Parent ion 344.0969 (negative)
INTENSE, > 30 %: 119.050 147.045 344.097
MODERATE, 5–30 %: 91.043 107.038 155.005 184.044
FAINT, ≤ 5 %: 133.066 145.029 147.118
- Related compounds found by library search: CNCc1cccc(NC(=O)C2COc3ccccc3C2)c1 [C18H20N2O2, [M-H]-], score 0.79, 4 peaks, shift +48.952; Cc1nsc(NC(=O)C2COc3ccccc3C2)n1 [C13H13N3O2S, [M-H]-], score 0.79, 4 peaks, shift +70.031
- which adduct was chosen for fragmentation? [M-H]-
- Assigned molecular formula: C18H19NO4S
- Which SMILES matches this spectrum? CCS(=O)(=O)c1ccc(NC(=O)C2COc3ccccc3C2)cc1
- MS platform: Bruker timsTOF Pro 2
- Energy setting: stepped 20/40/60 eV
- Collision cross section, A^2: 186.6
